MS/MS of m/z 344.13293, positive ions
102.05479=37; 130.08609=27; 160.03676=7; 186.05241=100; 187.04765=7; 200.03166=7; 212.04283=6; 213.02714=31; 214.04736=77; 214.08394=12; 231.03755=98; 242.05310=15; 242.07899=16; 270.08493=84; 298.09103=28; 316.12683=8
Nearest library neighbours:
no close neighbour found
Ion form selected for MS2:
[M+H]+
Which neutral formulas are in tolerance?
C14H16F3N5O2 (+0.1 ppm), C13H27Cl2N3OS (+1.4 ppm), C12H27ClN3O2PS (+1.9 ppm), C12H21F3N3O3P (-4.7 ppm); 31 CHNOPSFCl formulas within 5 ppm
Give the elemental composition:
C14H16F3N5O2
Determine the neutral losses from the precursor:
C2H6O (ethanol) to 298.09103
In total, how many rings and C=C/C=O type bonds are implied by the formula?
8
SMILES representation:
CCOCCCNC(=O)c1nnn(-c2ccc(C(F)(F)F)cc2)n1
Which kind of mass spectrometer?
Orbitrap ID-X
Energy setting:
NCE 20%
